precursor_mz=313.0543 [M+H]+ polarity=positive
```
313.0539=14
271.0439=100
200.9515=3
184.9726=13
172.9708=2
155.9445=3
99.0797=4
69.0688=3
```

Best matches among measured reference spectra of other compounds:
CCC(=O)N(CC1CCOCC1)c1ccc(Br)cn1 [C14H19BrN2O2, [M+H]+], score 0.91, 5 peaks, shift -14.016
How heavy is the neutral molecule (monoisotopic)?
312.0473
Proposed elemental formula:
C13H17BrN2O2
Molecular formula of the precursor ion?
C13H18BrN2O2+
Top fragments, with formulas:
271.0439 C11H16BrN2O+; 184.9726 C6H6BrN2+; 99.0797 C6H11O+
Propose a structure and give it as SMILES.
CC(=O)N(CC1CCOCC1)c1ccc(Br)cn1
Exam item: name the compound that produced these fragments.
N-(5-bromopyridin-2-yl)-N-[(oxan-4-yl)methyl]acetamide
Which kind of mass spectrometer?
Bruker timsTOF Pro 2
Which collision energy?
stepped 20/40/60 eV
CCS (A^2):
162.7
